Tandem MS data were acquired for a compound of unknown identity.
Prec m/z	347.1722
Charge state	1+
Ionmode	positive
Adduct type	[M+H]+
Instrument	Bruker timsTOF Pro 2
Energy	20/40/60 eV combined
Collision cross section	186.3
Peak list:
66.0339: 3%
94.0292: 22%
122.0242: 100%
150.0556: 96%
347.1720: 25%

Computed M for [M+H]+: 347.1722 - 1.0073 = 346.1649
Accurate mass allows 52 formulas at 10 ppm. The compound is C17H22N4O4 (+2.4 ppm, 9 rings plus double bonds).
So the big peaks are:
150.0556 C8H8NO2+, loss of C9H15N3O2
122.0242 C6H4NO2+, loss of C11H19N3O2
94.0292 C5H4NO+, loss of C12H19N3O3
Fragmentation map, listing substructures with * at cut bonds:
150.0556 *C(=O)c1ccc(OCC)nc1
122.0242 *Oc1ccc(C(*)=O)cn1
94.0292 *Oc1ccc(*)cn1
Match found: C17H22N4O4 / CCOc1ccc(C(=O)N2CCOC(c3nnc(C(C)C)o3)C2)cn1
